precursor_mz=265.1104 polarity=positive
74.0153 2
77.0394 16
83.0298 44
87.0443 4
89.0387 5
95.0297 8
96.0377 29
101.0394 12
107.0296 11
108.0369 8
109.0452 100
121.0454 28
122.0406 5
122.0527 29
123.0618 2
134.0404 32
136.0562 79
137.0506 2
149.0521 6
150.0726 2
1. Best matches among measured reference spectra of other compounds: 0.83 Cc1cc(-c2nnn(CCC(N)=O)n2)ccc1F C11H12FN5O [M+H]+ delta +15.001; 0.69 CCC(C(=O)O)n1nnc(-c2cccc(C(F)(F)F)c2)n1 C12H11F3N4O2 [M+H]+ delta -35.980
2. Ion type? [M+H]+
3. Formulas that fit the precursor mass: C10H18FN2O3P (-3.0 ppm), C12H13FN4O2 (+3.3 ppm), C12H21FOS2 (+5.1 ppm), C9H17ClF4N2 (+5.6 ppm), C7H13F5N4O (+8.2 ppm); 20 CHNOPSFCl formulas within 10 ppm
4. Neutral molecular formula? C12H13FN4O2
5. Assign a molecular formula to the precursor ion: C12H14FN4O2+
6. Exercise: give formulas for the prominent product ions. 109.0452 C7H6F+; 108.0369 C7H5F+; 107.0296 C7H4F+; 96.0377 C6H5F+; 95.0297 C6H4F+; 89.0387 C7H5+; 87.0443 C4H7O2+
7. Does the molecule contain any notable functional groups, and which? ester; methoxy; benzene ring; aryl fluoride
8. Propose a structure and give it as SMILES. COC(=O)CCn1nnc(-c2ccc(F)c(C)c2)n1
9. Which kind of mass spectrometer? Bruker timsTOF Pro 2
10. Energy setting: 60 eV
11. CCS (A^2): 158.9
